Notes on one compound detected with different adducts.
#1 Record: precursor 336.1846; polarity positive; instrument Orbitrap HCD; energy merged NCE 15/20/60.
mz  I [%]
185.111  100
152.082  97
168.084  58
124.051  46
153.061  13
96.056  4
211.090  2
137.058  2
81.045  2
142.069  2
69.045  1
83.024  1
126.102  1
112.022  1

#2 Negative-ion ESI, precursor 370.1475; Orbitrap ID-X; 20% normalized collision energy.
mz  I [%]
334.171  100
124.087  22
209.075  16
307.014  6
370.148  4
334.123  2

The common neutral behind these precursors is 335.1773 from 336.1846 as [M+H]+; 335.1781 from 370.1475 as [M+Cl]-.
1. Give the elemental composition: C16H25N5OS
2. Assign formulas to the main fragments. from the [M+Cl]- precursor, 334.171 C16H24N5OS-, 209.075 C10H13N2OS-, 124.087 C6H10N3-
3. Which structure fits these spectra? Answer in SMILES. CCc1cc(NC(=O)NC(C)c2nc(C(C)(C)C)cs2)n(C)n1
